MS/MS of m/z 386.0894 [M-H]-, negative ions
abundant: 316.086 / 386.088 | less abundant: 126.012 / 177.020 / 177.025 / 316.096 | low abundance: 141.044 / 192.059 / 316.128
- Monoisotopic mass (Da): 387.0961
- Which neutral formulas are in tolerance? C13H18F4N3O4P (-1.1 ppm), C17H17ClF3N3O2 (+1.4 ppm), C10H19FN5O8P (+3.0 ppm), C16H20F2N3O2PS (-3.9 ppm); 146 CHNOPSFCl formulas within 10 ppm
- Formula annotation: C17H17ClF3N3O2
- What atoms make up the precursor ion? C17H16ClF3N3O2-
- What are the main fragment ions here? 316.128 C17H16F2N3O-, 316.086 C16H15ClN3O2-
- Contained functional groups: amide; alcohol; benzene ring; pyrazole; trifluoromethyl; aryl chloride
- Elucidated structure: O=C(c1cnn(-c2cccc(Cl)c2)c1)N1CCCC(O)(C(F)(F)F)CC1
- Instrument: Bruker timsTOF Pro 2
- Collision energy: 20/40/60 eV combined
- Collision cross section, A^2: 181.7
